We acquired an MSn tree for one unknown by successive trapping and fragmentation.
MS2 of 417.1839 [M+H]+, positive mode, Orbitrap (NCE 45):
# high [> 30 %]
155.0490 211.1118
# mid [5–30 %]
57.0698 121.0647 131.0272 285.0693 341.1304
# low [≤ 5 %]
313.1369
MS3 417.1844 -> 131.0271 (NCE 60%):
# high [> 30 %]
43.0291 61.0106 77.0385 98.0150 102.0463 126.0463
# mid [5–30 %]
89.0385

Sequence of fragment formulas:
C22H29N2O4S+ -(C18H22O3)-> C4H7N2OS+
Formula: C22H28N2O4S
Smiles: COCCOC(=O)C1=C(C)N=C2SC(C)C(=O)N2C1c1ccc(C(C)(C)C)cc1
